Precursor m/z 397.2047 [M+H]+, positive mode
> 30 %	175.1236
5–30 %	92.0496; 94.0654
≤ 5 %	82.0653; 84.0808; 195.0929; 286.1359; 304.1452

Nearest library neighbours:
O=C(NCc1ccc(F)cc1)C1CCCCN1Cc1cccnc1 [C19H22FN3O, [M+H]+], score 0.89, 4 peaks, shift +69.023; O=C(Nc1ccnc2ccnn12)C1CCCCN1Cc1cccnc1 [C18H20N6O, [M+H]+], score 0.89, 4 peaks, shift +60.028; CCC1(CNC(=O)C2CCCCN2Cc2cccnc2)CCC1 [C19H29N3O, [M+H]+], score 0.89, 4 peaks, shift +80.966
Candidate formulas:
C12H26F2N10OS (-1.4 ppm), C15H25FN10S (+1.5 ppm), C23H34Cl2O (-3.1 ppm), C22H25FN4O2 (+3.2 ppm), C20H33N2O2PS (-6.6 ppm); 78 CHNOPSFCl formulas within 10 ppm
Deduce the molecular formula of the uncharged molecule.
C22H25FN4O2
Calculate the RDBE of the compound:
12
Canonical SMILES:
O=C(Nc1ccc(F)c(N2CCCC2=O)c1)C1CCCCN1Cc1cccnc1
MS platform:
Bruker timsTOF Pro 2
Energy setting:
40 eV
Collision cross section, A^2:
187.1
